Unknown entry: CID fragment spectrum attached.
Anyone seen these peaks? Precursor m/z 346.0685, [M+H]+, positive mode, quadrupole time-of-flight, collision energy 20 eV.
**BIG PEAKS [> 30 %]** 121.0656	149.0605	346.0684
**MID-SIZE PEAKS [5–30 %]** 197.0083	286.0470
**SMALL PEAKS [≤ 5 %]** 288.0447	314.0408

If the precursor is [M+H]+, then M = 346.0685 - 1.0073 = 345.0612 Da.
Of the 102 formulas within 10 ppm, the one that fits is C16H15N3O2S2 (+1.9 ppm, RDBE 11).
Assign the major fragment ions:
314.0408 C15H12N3OS2+, loss of methanol (CH4O)
286.0470 C14H12N3S2+, loss of C2H4O2
149.0605 C9H9O2+, loss of C7H7N3S2
121.0656 C8H9O+, loss of C8H7N3OS2
Which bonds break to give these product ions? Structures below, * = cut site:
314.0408 *C(=O)C(Sc1nnc(-c2cccs2)n1C)c1ccccc1
286.0470 *C(Sc1nnc(-c2cccs2)n1C)c1ccccc1
149.0605 *C(C(=O)OC)c1ccccc1
121.0656 *C(=O)C(*)c1ccccc1
Taken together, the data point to methyl 2-{[4-methyl-5-(thiophen-2-yl)-4H-1,2,4-triazol-3-yl]sulfanyl}-2-phenylacetate (C16H15N3O2S2; c1ccc(-c2nnc(SC(C(=O)OC)c3ccccc3)n2C)s1).
